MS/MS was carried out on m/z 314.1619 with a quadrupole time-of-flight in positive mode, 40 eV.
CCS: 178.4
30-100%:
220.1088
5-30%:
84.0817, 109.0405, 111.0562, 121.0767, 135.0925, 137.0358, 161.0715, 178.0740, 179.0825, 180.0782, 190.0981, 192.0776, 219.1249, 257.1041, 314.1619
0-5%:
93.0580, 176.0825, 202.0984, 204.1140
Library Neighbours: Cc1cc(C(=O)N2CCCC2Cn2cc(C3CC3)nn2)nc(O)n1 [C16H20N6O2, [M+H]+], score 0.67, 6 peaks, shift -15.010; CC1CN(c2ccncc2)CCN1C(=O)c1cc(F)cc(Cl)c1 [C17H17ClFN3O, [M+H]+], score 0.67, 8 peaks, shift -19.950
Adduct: [M+H]+
Candidate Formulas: C8H21ClFN9O (+1.5 ppm), C16H19N5O2 (+2.4 ppm), C11H17F2N9 (-9.2 ppm), C13H20F5N3 (-9.9 ppm); 28 CHNOPSFCl formulas within 10 ppm
Formula: C16H19N5O2
Fragments: 220.1088 C11H14N3O2+, 179.0825 C9H11N2O2+, 109.0405 C5H5N2O+
Smiles: COc1cc(C(=O)N2CCN(c3ccncc3)C(C)C2)ncn1
Name: 4-methoxy-6-[3-methyl-4-(pyridin-4-yl)piperazine-1-carbonyl]pyrimidine
